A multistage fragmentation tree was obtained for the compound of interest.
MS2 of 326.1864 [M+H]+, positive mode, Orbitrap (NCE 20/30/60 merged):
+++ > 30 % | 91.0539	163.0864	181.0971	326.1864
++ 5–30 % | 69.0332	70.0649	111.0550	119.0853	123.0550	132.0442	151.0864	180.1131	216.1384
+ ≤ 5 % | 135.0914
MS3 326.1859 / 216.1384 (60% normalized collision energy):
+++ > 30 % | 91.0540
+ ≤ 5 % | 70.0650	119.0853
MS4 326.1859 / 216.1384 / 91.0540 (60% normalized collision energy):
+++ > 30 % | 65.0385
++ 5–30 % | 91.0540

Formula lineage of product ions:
C19H24N3O2+, minus C5H6N2O gives C14H18NO+, minus C7H11NO gives C7H7+
Q: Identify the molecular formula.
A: C19H23N3O2
Q: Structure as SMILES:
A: CCC(C(=O)N1CC(Cn2nc(C)ccc2=O)C1)c1ccccc1
